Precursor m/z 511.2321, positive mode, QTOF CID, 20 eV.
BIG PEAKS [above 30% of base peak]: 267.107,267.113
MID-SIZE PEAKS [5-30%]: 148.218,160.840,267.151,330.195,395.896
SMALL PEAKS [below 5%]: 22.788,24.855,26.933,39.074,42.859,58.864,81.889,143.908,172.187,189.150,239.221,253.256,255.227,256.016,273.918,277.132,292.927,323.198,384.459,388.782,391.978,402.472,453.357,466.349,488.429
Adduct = [2M+Na]+
Formula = C14H16N2O2
